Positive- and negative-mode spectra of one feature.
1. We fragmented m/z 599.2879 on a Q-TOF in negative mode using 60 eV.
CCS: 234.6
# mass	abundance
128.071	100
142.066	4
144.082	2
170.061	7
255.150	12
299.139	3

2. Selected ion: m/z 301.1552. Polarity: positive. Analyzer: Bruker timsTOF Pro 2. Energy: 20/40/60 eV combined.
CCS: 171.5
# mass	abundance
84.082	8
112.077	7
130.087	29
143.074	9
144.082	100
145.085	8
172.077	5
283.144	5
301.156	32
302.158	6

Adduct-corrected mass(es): 300.1476 from 599.2879 as [2M-H]-, 300.1479 from 301.1552 as [M+H]+.
FORMULA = C17H20N2O3
FRAGMENTS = from the [2M-H]- precursor, 299.139 C17H19N2O3-; 255.150 C16H19N2O-; 170.061 C11H8NO-; 142.066 C10H8N-; 128.071 C6H10NO2-
SMILES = Cc1ccc2c(CC(=O)N3CCCC(C(=O)O)C3)c[nH]c2c1
NAME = 1-[2-(6-methyl-1H-indol-3-yl)acetyl]piperidine-3-carboxylic acid
